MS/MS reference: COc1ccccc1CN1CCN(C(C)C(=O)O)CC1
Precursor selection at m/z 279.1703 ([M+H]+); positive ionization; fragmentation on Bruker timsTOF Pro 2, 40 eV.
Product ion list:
s (>30%) | 91.0548 [C7H7+]; 121.0653 [C8H9O+]
m (5-30%) | 93.0705 [C7H9+]
w (<5%) | 84.0687 [C4H8N2+]
CCS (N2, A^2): 162.3
